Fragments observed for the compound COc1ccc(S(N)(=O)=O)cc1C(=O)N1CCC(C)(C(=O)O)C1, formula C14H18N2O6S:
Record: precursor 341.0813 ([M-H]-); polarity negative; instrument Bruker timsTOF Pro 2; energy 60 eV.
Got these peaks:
61.9707:10 63.9631:6 76.0311:2 77.9653:5 78.9736:4 79.9814:100 92.0507:26 93.0336:3 93.0365:2 120.0455:4 139.9936:20 156.0126:68 218.1054:4
CCS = 172.1
